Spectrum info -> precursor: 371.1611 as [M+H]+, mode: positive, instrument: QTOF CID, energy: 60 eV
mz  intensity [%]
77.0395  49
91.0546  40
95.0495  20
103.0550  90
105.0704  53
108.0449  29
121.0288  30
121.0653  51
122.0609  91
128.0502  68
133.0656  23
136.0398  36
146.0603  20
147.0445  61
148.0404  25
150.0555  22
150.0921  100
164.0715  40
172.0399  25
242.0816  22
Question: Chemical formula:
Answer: C20H22N2O5
Question: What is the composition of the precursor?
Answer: C20H23N2O5+
Question: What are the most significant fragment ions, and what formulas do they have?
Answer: 150.0921 C9H12NO+; 147.0445 C9H7O2+; 128.0502 C9H6N+; 122.0609 C7H8NO+; 103.0550 C8H7+
Question: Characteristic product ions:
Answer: 91.0546 = benzyl/tropylium, 77.0395 = phenyl
Question: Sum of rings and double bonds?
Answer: 11
Question: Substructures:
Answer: carboxylic acid; amide; benzene ring
Question: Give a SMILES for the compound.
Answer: C(=O)(CC(NC(C)=O)c1ccccc1OCC)Nc1ccc(C(=O)O)cc1
